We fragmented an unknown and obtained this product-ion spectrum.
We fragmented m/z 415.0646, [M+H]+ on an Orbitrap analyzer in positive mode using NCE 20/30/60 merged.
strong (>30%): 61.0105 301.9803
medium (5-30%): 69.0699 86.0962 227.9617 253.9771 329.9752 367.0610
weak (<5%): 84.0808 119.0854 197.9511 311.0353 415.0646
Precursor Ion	C18H21Cl2N2O3S+
Fragments	367.0610 C17H17Cl2N2O3+; 301.9803 C12H10Cl2NO2S+; 61.0105 C2H5S+
Neutral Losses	CH4S (methanethiol) to 367.0610
Diagnostic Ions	84.0808 = tetrahydropyridinium (piperidine type)
Formula	C18H20Cl2N2O3S
Smiles	N1(C(CCSC)C(=O)N2CCCCC2)C(=O)c2cc(Cl)c(Cl)cc2C1=O
